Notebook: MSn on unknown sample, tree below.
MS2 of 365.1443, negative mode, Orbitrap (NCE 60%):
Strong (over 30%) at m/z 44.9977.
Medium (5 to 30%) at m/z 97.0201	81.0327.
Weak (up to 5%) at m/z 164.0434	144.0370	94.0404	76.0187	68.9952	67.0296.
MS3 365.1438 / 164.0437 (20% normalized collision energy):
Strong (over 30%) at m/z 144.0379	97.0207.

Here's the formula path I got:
C14H20F3N4O4-, minus C9H15NO4 gives C5H5F3N3-
ADDUCT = [M+HCOO]-
FORMULA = C13H19F3N4O2
SMILES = CC1(C)CC(NC(=O)Nc2cnn(CC(F)(F)F)c2)CCO1
